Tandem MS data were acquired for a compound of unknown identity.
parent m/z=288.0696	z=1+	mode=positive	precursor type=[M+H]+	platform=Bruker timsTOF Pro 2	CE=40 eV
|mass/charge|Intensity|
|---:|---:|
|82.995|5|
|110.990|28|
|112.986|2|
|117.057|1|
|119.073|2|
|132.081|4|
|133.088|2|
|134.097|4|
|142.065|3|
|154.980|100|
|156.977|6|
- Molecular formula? C15H13NO3S
- Proposed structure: Cc1cccc2c1N(C(=O)c1ccc(C(=O)O)s1)CC2
